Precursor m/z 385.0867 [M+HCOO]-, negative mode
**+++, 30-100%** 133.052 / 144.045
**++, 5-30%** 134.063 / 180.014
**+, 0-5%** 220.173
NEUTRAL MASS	340.0882
FORMULA	C18H16N2O3S
FRAGMENTS	180.014 C8H6NO2S-, 144.045 C9H6NO-
SMILES	NC(=O)c1cccc(CS(=O)Cc2cc(-c3ccccc3)on2)c1
NAME	3-{[(5-phenyl-1,2-oxazol-3-yl)methanesulfinyl]methyl}benzamide
INSTRUMENT	Bruker timsTOF Pro 2
COLLISION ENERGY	60 eV
CCS	185.3
